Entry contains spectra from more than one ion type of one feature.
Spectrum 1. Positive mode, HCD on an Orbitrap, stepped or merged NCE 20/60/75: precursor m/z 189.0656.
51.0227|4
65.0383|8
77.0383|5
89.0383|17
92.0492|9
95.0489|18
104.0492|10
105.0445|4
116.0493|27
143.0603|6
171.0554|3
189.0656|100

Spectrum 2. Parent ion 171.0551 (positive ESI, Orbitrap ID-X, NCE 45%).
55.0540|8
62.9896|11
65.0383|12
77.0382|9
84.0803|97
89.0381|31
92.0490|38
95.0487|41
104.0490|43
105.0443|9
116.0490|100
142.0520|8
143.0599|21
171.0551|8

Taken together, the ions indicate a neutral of 188.0583 from 189.0656 as [M+H]+, 188.0584 from 171.0551 as [M+H-H2O]+.
formula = C10H8N2O2
fragments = from the [M+H-H2O]+ precursor, 143.0599 C9H7N2+, 142.0520 C9H6N2+, 77.0382 C6H5+
smiles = O=C(O)c1cn(-c2ccccc2)cn1
name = 1-Phenyl-1H-imidazole-4-carboxylic acid
